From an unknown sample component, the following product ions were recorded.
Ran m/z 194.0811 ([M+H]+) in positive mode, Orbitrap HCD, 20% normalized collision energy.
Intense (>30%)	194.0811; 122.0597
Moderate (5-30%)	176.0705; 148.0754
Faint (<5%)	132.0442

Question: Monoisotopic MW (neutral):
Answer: 193.0739
Question: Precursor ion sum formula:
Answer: C10H12NO3+
Question: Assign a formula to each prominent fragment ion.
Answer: 176.0705 C10H10NO2+; 148.0754 C9H10NO+; 122.0597 C7H8NO+
Question: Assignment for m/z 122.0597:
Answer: C7H8NO+
Question: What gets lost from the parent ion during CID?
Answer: H2O (water) to 176.0705, CH2O2 (formic acid (or H2O + CO)) to 148.0754
Question: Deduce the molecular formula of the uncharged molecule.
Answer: C10H11NO3
Question: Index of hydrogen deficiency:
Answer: 6
Question: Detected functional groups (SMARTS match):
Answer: carboxylic acid; alcohol; pyridine
Question: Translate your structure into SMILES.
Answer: n1cccc(C2(O)CC(C(=O)O)C2)c1
